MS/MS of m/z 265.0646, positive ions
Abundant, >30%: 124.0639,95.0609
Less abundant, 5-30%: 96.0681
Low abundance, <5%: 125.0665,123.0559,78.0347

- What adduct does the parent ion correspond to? [M+H]+
- Molecule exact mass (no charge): 264.0569
- Neutral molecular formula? C12H12N2O3S
- Annotated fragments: 124.0639 C6H8N2O+, 95.0609 C5H7N2+
- Identify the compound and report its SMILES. c1(C)ccc(NS(=O)(=O)c2ccccc2)c(O)n1
- Known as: N-(2-hydroxy-6-methylpyridin-3-yl)benzenesulfonamide
- MS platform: Bruker timsTOF Pro 2
- CE: stepped 20/40/60 eV
- CCS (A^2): 153.9
